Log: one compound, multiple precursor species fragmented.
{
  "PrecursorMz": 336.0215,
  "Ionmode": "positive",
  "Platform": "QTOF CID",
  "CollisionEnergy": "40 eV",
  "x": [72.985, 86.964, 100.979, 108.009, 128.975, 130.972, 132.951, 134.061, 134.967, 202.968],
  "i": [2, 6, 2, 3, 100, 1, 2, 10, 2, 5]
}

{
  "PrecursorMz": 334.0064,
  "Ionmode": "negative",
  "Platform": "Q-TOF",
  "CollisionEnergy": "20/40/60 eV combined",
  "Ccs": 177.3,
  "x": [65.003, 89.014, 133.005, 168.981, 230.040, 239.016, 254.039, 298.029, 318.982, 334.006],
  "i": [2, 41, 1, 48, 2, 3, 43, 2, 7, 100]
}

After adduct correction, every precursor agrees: 335.0142 from 336.0215 as [M+H]+; 335.0137 from 334.0064 as [M-H]-.
{"formula": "C14H10ClN3O3S", "fragments": "from the [M-H]- precursor, 318.982 C13H6ClN3O3S-; 254.039 C13H8N3OS-", "name": "2-chloro-N-[3-(4-methoxyphenyl)-1,2,4-thiadiazol-5-yl]furan-3-carboxamide", "smiles": "COc1ccc(-c2nsc(NC(=O)c3ccoc3Cl)n2)cc1"}
